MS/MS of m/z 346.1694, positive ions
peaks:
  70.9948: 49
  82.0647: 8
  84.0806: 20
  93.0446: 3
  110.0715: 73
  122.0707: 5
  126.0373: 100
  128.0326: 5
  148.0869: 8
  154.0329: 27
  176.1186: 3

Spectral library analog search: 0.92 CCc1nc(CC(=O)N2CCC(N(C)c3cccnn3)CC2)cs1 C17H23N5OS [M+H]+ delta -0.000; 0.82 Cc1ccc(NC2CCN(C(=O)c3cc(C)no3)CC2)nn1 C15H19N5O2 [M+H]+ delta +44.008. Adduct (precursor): [M+H]+. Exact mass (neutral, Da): 345.1623. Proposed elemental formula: C17H23N5OS. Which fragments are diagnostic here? 84.0806 = tetrahydropyridinium (piperidine type). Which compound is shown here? 2-(2-ethyl-1,3-thiazol-4-yl)-1-{4-[(6-methylpyridazin-3-yl)amino]piperidin-1-yl}ethan-1-one. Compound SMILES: CCc1nc(CC(=O)N2CCC(Nc3ccc(C)nn3)CC2)cs1. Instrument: Bruker timsTOF Pro 2. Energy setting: 60 eV. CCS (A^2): 175.4.
